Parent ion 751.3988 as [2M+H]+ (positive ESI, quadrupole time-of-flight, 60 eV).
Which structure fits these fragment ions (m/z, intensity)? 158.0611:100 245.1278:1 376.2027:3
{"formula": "C23H25N3O2", "smiles": "Cn1cc(C(=O)N2CC3OCCN(Cc4ccccc4)C3C2)c2ccccc21"}
